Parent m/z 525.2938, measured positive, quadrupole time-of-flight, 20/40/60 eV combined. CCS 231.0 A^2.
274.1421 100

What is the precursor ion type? [2M+Na]+. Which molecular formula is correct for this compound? C14H21NO3.
